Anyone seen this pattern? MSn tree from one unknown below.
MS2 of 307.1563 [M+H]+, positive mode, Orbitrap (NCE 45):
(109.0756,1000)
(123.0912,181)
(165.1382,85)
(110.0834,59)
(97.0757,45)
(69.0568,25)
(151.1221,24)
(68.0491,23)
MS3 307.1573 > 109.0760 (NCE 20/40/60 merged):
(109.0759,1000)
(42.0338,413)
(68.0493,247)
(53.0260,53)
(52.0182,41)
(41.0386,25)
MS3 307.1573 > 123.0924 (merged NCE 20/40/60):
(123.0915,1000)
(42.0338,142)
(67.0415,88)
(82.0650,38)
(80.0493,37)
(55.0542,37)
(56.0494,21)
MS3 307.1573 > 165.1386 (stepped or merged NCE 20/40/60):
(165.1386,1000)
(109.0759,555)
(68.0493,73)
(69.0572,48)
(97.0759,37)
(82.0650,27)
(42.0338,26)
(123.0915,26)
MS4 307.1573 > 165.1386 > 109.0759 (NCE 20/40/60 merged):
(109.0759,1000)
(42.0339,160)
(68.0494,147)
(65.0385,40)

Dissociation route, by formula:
C17H24ClN2O+ -(C11H15ClO)-> C6H9N2+
C17H24ClN2O+ -(C10H13ClO)-> C7H11N2+
C17H24ClN2O+ -(C7H7ClO)-> C10H17N2+ -(C4H8)-> C6H9N2+
{"formula": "C17H23ClN2O", "smiles": "Cc1ccc(OCCCCCc2c(C)n[nH]c2C)c(Cl)c1"}
